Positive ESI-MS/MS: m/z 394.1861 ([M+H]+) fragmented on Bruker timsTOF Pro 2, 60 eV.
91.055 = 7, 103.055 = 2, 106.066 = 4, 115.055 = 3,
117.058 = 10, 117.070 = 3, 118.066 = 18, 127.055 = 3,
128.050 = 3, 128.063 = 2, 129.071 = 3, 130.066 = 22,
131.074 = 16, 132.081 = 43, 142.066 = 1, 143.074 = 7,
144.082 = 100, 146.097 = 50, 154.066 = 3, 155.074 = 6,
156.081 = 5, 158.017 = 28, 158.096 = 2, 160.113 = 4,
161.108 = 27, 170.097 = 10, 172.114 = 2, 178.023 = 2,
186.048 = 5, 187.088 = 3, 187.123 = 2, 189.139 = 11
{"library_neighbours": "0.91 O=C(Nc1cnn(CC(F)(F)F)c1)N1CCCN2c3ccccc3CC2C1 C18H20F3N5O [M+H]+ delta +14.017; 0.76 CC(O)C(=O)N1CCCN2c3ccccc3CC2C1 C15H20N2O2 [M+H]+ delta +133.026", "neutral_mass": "393.1776", "formula": "C19H22F3N5O", "fragments": "187.088 C11H11N2O+; 186.048 C7H6F2N3O+; 158.017 C5H2F2N3O+; 156.081 C11H10N+; 118.066 C8H8N+; 117.070 C9H9+", "groups": "aniline nitrogen; urea; benzene ring; pyrazole; trifluoromethyl", "smiles": "CCn1ncc(NC(=O)N2CCCN3c4ccccc4CC3C2)c1C(F)(F)F"}
